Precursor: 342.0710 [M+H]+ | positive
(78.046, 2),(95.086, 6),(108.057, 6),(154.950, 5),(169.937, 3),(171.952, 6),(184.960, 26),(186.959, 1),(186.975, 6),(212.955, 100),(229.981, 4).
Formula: C15H20BrNO3
Fragments: 229.981 C8H9BrNO2+; 212.955 C8H6BrO2+; 186.975 C7H8BrO+; 184.960 C7H6BrO+; 171.952 C6H5BrO+; 154.950 C6H4Br+; 108.057 C7H8O+; 95.086 C7H11+
Smiles: COc1ccc(Br)c(C(=O)NCC2CCCCC2O)c1
Name: 2-bromo-N-{[(1R,2S)-2-hydroxycyclohexyl]methyl}-5-methoxybenzamide
Instrument: Bruker timsTOF Pro 2
Collision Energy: 40 eV
Ccs: 249.9
